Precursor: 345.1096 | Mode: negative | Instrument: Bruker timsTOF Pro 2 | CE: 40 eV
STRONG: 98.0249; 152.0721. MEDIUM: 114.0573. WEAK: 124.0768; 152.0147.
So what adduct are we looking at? [M-H]-
Fragment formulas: 152.0721 C8H10NO2-; 114.0573 C5H8NO2-; 98.0249 C4H4NO2-
Which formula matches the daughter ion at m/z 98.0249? C4H4NO2-
Which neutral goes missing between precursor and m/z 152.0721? C9H7NO4
Suggest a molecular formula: C17H18N2O6
SMILES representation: O=C(O)C1CCN(C(=O)C2CC(=O)N(c3ccc4c(c3)OCO4)C2)C1
